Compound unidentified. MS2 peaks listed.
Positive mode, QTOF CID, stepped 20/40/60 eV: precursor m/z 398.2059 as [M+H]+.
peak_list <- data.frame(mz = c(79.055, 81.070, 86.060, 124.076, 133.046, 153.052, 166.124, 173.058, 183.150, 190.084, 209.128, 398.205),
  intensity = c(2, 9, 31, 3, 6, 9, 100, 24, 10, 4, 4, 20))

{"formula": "C20H26F3N3O2", "smiles": "O=C(NCc1ccccc1CC(F)(F)F)NC1CCCC(N2CCCC2=O)C1"}
